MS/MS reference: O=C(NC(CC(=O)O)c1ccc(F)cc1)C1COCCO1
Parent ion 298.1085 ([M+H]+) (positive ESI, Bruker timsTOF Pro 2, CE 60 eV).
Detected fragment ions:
77.0394 | 33; 87.0447 | 8 "C4H7O2+"; 95.0296 | 8 "C6H4F+"; 97.0453 | 100 "C6H6F+"; 101.0389 | 10 "C8H5+"; 103.0553 | 4; 121.0455 | 8 "C8H6F+"; 125.0401 | 20
CCS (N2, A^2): 166.3
